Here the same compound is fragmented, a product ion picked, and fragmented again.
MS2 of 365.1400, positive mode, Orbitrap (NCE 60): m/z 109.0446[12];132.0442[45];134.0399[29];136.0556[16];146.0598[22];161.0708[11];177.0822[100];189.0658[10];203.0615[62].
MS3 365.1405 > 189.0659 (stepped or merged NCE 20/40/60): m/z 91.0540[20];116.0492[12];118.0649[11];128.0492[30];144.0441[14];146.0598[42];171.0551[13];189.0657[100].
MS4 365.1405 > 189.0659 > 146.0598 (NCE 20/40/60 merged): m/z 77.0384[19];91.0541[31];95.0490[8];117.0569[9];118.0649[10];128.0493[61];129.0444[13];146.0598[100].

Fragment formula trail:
C20H18FN4O2+ -(C10H9FN2)-> C10H9N2O2+ -(CHNO)-> C9H8NO+
- Adduct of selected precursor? [M+H]+
- Anyone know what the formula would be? C20H17FN4O2
- Putative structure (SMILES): Cn1nc(-c2ccc(F)cc2)cc1C(=O)Nc1ccc2c(c1)C(=O)NCC2
